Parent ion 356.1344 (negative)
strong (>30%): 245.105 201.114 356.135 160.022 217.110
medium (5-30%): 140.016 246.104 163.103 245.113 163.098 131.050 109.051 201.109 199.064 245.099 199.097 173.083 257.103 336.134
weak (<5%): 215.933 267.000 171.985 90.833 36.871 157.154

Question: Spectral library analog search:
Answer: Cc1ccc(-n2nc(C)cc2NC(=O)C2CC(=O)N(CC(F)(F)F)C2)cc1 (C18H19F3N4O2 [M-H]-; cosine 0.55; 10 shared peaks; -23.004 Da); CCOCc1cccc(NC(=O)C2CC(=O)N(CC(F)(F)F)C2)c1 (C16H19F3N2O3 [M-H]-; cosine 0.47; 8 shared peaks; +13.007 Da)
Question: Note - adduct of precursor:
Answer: [M-H]-
Question: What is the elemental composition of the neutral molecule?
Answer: C15H18F3N5O2
Question: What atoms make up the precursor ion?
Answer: C15H17F3N5O2-
Question: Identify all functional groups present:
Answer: amide, lactam, pyrrolidine, pyrimidine, trifluoromethyl
Question: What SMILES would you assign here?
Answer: O=C(Nc1cncnc1N1CCCC1)C1CC(=O)N(CC(F)(F)F)C1
Question: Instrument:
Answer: Bruker timsTOF Pro 2
Question: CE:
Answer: 40 eV
Question: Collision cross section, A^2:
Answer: 190.1
